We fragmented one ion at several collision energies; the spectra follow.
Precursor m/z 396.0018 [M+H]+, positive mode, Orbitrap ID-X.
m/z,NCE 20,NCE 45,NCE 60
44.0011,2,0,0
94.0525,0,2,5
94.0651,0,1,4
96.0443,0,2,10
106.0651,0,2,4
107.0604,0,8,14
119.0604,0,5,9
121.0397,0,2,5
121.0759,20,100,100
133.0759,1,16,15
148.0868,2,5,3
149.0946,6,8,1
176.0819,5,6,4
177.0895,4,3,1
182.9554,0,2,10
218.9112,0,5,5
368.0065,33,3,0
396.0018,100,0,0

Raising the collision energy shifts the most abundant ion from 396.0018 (C15H15BrN3O3S+) to 121.0759 (C7H9N2+).
Q: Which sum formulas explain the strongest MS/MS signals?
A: 368.0065 C14H15BrN3O2S+; 133.0759 C8H9N2+; 121.0759 C7H9N2+; 107.0604 C6H7N2+
Q: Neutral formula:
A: C15H14BrN3O3S
Q: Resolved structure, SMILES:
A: O=C1CN(S(=O)(=O)c2ccc(Br)cc2)CCN1c1ccccn1
